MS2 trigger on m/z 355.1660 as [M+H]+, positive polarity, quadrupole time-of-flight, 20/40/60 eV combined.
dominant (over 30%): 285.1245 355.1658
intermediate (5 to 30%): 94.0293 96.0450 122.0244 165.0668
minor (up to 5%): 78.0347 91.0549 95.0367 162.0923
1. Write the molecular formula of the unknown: C20H22N2O4
2. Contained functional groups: amide; benzene ring; pyridine; morpholine
3. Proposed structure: O=C(c1ccnc(OC2CCOC2)c1)N1CCOCC1c1ccccc1
